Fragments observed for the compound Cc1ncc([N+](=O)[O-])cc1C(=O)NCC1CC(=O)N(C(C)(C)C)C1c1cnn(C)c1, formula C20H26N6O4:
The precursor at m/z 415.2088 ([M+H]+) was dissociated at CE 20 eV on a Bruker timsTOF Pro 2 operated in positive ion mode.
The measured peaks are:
83.062	2
161.072	4
166.098	10
178.098	100
222.161	7
234.161	51
342.121	3
359.147	8
415.209	6
Ion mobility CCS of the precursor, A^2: 203.0
